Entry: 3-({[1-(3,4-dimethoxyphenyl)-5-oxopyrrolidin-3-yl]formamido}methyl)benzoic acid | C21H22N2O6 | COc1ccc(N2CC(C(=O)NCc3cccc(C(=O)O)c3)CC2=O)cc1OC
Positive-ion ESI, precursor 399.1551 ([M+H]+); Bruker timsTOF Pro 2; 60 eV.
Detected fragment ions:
strong (>30%): 122.037 150.056 151.064 166.087
medium (5-30%): 122.061 138.069 208.076 238.088
